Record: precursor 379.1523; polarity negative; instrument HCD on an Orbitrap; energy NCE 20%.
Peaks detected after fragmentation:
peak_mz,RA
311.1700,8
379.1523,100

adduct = [M-H]-
neutral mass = 380.1597
formula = C19H20N6O3
